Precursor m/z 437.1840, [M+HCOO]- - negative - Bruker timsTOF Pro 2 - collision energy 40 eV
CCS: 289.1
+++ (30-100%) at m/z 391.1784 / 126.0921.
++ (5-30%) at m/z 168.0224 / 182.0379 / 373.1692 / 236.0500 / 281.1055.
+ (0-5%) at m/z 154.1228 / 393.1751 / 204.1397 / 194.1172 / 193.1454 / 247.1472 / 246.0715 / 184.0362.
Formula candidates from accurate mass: C21H29ClN2O3 (-2.2 ppm), C13H30ClFN4O6 (+5.1 ppm), C19H34Cl2N2S (+9.7 ppm); 91 CHNOPSFCl formulas within 10 ppm. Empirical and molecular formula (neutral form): C21H29ClN2O3. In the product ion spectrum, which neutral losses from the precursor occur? CH2O2 (formic acid from the adduct) to 391.1784. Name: 3-chloro-N-{[1-(3,3-dimethylcyclobutanecarbonyl)-4-hydroxypiperidin-4-yl]methyl}-2-methylbenzamide. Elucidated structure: Cc1c(Cl)cccc1C(=O)NCC1(O)CCN(C(=O)C2CC(C)(C)C2)CC1.
